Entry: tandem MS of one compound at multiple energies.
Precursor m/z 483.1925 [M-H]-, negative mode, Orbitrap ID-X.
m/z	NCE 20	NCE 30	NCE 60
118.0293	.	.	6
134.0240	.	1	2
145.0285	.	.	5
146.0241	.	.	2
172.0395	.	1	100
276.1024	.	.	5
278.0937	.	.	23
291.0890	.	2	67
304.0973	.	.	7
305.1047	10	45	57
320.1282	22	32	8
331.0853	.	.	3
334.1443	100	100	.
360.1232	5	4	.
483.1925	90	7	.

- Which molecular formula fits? C29H28N2O5
- Please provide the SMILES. CCOc1ccc2c(c1)c(=O)c(C(=O)c1ccc(CC)cc1)cn2CC(=O)Nc1ccccc1OC
